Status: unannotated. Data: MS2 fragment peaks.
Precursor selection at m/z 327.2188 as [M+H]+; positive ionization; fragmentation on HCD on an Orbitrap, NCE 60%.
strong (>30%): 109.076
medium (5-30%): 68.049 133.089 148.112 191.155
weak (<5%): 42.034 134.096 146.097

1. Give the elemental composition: C19H26N4O
2. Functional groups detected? amide; aniline nitrogen; benzene ring; piperazine; pyrazole
3. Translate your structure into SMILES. Cc1cccc(N2CCN(C(=O)Cc3c(C)n[nH]c3C)CC2)c1C
